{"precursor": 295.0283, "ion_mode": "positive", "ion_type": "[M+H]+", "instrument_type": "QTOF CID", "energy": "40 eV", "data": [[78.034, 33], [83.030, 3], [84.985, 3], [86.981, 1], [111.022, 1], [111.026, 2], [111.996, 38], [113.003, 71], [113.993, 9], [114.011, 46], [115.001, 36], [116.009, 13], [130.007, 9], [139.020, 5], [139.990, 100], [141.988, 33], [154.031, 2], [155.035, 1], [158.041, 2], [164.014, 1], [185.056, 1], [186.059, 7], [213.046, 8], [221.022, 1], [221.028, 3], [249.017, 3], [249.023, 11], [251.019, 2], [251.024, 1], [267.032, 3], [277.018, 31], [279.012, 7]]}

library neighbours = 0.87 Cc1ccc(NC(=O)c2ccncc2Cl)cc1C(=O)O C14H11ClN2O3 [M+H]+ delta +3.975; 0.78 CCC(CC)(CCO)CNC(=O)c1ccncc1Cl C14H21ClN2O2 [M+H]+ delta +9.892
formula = C13H8ClFN2O3
precursor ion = C13H9ClFN2O3+
fragments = 277.018 C13H7ClFN2O2+; 249.023 C12H7ClFN2O+; 213.046 C12H6FN2O+; 114.011 C5H5ClN+; 78.034 C5H4N+
rdbe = 10
smiles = O=C(O)c1cc(NC(=O)c2ccncc2Cl)ccc1F
